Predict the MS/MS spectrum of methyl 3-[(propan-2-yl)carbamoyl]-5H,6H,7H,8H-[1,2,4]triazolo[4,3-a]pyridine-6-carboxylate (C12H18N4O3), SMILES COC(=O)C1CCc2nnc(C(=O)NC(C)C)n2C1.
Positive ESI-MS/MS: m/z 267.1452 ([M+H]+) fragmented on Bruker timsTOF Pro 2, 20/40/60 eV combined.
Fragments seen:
78.0335 8
80.0493 4
95.0604 7
96.0444 3
107.0480 4
120.0559 4
122.0716 34
150.0666 17
182.0928 26
225.0982 3
267.1458 100
